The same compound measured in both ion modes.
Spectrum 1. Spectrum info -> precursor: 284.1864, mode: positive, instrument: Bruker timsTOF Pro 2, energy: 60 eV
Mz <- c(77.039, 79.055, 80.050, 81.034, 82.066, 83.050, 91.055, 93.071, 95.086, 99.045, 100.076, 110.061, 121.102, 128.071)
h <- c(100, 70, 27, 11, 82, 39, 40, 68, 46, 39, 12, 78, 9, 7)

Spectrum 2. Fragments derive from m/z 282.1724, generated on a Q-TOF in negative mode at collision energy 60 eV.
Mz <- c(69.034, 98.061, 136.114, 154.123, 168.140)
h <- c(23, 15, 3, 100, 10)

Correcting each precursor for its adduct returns 283.1791 from 284.1864 as [M+H]+; 283.1797 from 282.1724 as [M-H]-.
- What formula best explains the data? C15H25NO4
- Fragment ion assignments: from the [M+H]+ precursor, 110.061 C6H8NO+, 93.071 C7H9+, 82.066 C5H8N+, 79.055 C6H7+, 77.039 C6H5+
- Output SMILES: O=C(CCCC1CCCC1)N1CCC(O)(C(=O)O)CC1
